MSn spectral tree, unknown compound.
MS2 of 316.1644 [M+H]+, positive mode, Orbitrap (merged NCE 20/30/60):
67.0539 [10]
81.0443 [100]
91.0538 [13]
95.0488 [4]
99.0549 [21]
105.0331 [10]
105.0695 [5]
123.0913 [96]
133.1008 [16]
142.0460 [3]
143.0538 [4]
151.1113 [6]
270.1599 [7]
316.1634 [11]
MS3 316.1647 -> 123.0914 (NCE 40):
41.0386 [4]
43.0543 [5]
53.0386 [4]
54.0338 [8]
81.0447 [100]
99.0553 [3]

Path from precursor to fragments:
C17H22N3O3+ -(C10H11NO3)-> C7H11N2+
1. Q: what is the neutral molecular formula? C17H21N3O3
2. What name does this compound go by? 4-{[1-(propan-2-yl)-1H-pyrazol-3-yl]methyl}-2,3,4,5-tetrahydro-1,4-benzoxazepine-5-carboxylic acid
3. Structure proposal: c12ccccc1C(C(=O)O)N(Cc1ccn(C(C)C)n1)CCO2
